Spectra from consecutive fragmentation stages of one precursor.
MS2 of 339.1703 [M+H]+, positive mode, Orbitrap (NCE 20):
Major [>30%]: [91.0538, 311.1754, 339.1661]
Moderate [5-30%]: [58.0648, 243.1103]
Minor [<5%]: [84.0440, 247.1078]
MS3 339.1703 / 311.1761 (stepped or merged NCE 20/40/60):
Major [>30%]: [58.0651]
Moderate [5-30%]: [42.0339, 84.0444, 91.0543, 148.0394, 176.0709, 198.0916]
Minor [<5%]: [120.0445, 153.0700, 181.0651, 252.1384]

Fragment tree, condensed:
C20H23N2O3+, minus CO gives C19H23N2O2+
{"formula": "C20H22N2O3", "smiles": "c1cc(N2C(=O)CC(N(C)Cc3ccccc3)C2=O)ccc1OCC"}
